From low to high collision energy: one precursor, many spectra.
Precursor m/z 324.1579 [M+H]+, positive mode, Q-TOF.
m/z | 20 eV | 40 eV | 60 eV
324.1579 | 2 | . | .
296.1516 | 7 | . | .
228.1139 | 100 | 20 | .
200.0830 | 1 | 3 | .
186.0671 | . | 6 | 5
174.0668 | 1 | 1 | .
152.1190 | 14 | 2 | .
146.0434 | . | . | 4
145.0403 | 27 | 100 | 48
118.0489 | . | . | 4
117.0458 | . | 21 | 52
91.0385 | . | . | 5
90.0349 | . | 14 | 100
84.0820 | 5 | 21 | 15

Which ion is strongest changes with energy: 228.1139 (C13H14N3O+) at the low end, 90.0349 (C6H4N+) at the high end.
Q: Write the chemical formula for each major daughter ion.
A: 228.1139 C13H14N3O+, 152.1190 C8H14N3+, 145.0403 C8H5N2O+, 117.0458 C7H5N2+, 90.0349 C6H4N+, 84.0820 C5H10N+
Q: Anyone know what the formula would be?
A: C16H17N7O
Q: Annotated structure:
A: O=C(c1ccccc1-n1cnnn1)N1CCCC1Cn1cccn1
